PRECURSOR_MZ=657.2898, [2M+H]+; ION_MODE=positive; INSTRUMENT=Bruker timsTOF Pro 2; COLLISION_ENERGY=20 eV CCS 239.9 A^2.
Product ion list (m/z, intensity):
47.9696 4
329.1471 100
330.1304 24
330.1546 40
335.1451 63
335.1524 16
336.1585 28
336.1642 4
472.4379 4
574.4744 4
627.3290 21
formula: C18H20N2O4
